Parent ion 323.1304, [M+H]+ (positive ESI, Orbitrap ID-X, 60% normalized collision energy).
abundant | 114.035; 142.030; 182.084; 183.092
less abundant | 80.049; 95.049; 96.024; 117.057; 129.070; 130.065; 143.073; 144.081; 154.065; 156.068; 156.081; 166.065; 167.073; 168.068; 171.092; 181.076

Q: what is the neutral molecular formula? C18H15FN4O
What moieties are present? amide; benzene ring; pyridine; pyrazole; aryl fluoride
SMILES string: O=C(c1ccc(F)cn1)N1CCc2c(cnn2-c2ccccc2)C1
